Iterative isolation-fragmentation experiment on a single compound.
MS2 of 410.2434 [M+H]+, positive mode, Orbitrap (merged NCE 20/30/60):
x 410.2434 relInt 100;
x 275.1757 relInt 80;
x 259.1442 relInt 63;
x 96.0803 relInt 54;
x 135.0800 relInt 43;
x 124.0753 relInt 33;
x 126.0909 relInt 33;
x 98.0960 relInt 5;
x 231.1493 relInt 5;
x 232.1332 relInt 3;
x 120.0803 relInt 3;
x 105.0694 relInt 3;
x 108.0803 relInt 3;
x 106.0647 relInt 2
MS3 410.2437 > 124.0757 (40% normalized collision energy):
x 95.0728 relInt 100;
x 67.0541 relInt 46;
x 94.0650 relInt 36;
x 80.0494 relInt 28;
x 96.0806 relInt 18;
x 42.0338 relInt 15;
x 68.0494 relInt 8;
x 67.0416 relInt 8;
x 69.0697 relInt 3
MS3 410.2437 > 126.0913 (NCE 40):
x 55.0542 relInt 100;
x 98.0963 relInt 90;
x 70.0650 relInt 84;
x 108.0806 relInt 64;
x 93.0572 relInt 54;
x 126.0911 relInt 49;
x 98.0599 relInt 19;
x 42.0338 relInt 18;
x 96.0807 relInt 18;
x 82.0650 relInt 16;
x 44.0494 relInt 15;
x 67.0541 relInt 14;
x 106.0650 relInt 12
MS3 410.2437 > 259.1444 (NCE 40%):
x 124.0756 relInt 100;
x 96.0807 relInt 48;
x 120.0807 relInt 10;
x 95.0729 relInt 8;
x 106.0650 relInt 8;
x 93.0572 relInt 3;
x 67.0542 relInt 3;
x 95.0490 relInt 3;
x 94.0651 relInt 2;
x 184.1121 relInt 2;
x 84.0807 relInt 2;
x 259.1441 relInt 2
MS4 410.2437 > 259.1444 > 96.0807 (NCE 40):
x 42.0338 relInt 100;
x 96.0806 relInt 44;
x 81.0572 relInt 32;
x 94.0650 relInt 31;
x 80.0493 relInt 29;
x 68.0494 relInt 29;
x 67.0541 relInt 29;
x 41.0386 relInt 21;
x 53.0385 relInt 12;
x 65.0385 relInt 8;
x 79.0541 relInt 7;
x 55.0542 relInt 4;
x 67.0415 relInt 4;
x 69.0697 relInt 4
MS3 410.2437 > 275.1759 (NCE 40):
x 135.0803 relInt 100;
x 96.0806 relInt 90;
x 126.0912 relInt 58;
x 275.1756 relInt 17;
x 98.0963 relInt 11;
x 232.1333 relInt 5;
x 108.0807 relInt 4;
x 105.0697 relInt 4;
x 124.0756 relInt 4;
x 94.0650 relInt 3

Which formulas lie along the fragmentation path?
C24H32N3O3+ -(C17H22N2O2)-> C7H10NO+
C24H32N3O3+ -(C17H20N2O2)-> C7H12NO+
C24H32N3O3+ -(C9H13NO)-> C15H19N2O2+ -(C9H9NO2)-> C6H10N+
C24H32N3O3+ -(C8H9NO)-> C16H23N2O2+
{"formula": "C24H31N3O3", "smiles": "COc1ccc(CCNC(=O)C2CCN(CC(=O)Nc3ccc(C)cc3)CC2)cc1"}
